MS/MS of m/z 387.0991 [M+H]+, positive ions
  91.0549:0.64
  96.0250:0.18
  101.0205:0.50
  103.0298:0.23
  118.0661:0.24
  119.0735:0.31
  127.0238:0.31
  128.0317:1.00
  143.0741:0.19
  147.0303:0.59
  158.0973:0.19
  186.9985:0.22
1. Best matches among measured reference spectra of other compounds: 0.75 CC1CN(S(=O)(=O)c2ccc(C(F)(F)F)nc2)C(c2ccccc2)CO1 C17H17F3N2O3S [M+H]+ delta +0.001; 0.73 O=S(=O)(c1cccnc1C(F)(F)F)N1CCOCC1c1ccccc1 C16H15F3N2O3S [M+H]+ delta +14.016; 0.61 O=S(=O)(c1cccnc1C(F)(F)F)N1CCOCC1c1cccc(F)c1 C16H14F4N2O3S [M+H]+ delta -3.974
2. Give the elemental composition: C17H17F3N2O3S
3. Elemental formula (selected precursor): C17H18F3N2O3S+
4. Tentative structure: CC1CN(S(=O)(=O)c2cccnc2C(F)(F)F)C(c2ccccc2)CO1
5. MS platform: Bruker timsTOF Pro 2
6. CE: 60 eV
7. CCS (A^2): 174.3
